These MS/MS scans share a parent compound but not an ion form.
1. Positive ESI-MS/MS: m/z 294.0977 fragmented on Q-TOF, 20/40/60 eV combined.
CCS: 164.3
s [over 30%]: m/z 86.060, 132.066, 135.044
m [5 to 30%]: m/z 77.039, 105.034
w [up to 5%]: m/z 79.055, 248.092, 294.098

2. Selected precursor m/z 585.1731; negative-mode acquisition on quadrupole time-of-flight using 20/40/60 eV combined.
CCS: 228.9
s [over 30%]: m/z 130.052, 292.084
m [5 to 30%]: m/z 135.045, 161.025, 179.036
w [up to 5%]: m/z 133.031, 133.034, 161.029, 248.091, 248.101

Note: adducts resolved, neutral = 293.0904 from 294.0977 as [M+H]+, 293.0902 from 585.1731 as [2M-H]-.
What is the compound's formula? C14H15NO6. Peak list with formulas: from the [M+H]+ precursor, 135.044 C8H7O2+; 132.066 C5H10NO3+; 105.034 C7H5O+; 86.060 C4H8NO+; 77.039 C6H5+. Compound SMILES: O=C(O)C1COCCN1C(=O)Cc1ccc2c(c1)OCO2.
